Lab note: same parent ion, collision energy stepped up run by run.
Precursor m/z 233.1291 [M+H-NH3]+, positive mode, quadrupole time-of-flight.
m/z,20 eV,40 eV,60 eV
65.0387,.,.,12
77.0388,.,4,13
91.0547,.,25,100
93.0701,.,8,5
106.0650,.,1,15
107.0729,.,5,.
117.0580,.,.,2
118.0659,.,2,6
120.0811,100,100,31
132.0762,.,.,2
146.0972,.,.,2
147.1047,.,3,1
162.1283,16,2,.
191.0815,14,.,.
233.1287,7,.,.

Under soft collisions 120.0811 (C8H10N+) leads; under hard collisions 91.0547 (C7H7+) leads.
Question: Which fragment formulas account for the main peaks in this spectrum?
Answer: 191.0815 C10H11N2O2+; 162.1283 C11H16N+; 120.0811 C8H10N+; 106.0650 C7H8N+; 91.0547 C7H7+; 77.0388 C6H5+
Question: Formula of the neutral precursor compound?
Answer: C13H19N3O2
Question: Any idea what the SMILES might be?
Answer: Cc1ccccc1N(CC(=O)NC(N)=O)C(C)C
Question: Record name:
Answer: {2-[(2-methylphenyl)(propan-2-yl)amino]acetyl}urea
